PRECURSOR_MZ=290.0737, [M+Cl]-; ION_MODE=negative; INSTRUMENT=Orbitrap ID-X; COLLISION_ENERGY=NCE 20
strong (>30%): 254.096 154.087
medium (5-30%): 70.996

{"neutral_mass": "255.1041", "formula": "C11H17N3O2S", "fragments": "254.096 C11H16N3O2S-, 154.087 C8H12NO2-", "groups": "amide, alcohol", "smiles": "C1(O)(CNC(=O)c2snnc2C)CCCCC1"}
